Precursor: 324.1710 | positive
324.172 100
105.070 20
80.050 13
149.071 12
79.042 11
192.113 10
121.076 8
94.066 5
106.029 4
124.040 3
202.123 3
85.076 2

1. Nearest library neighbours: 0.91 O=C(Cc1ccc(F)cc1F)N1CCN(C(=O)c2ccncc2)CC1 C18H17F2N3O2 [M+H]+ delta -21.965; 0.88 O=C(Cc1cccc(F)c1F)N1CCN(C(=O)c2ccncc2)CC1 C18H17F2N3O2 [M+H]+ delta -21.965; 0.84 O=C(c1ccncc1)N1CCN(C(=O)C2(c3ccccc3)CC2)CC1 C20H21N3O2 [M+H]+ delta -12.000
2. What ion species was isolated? [M+H]+
3. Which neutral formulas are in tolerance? C19H21N3O2 (+1.1 ppm), C13H26ClN3O4 (+7.9 ppm), C15H17N9 (+9.4 ppm); 29 CHNOPSFCl formulas within 10 ppm
4. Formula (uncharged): C19H21N3O2
5. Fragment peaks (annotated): 149.071 C8H9N2O+; 105.070 C8H9+; 80.050 C5H6N+
6. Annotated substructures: amide; benzene ring; pyridine; piperazine
7. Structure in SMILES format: Cc1ccccc1CC(=O)N1CCN(C(=O)c2ccncc2)CC1
8. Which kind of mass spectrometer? Bruker timsTOF Pro 2
9. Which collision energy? stepped 20/40/60 eV
10. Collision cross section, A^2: 176.7
